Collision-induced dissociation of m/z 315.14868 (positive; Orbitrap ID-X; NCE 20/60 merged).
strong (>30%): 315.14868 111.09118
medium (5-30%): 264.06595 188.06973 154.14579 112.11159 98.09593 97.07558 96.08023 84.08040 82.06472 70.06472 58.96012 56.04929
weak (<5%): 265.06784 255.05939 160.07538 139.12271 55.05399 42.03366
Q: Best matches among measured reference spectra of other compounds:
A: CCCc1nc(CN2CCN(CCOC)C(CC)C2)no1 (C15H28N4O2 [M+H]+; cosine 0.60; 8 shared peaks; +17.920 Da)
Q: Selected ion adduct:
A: [M+H-H2O]+
Q: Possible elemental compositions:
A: C13H24N4O4S (+0.4 ppm), C14H25F4O2P (-2.6 ppm), C14H17FN8O (+3.1 ppm); 24 CHNOPSFCl formulas within 5 ppm
Q: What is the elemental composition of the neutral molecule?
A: C13H24N4O4S
Q: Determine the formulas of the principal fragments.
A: 154.14579 C9H18N2+, 112.11159 C7H14N+, 111.09118 C6H11N2+, 98.09593 C6H12N+, 97.07558 C5H9N2+, 84.08040 C5H10N+, 82.06472 C5H8N+, 70.06472 C4H8N+
Q: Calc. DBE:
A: 4
Q: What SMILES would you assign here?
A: Cc1onc(N)c1S(=O)(=O)N1CCN(CC(C)(C)O)C(C)C1
